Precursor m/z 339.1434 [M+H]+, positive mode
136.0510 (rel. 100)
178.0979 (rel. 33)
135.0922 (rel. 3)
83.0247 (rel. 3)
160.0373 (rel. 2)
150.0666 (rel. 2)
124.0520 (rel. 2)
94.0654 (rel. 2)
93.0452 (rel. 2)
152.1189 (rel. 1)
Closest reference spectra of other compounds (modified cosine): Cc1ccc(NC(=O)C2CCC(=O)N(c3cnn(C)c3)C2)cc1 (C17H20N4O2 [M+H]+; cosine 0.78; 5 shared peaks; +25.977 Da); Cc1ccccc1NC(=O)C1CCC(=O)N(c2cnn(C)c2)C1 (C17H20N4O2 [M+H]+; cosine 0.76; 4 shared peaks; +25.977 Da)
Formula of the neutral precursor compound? C16H17F3N4O
What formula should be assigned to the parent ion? C16H18F3N4O+
Contained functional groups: amide; pyridine; pyrazole; trifluoromethyl
What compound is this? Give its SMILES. FC(F)(F)c1cccc(CC(=O)Nc2c3c(nn2C)CCCC3)n1
Which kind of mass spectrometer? Bruker timsTOF Pro 2
Energy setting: 60 eV
CCS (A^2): 174.8
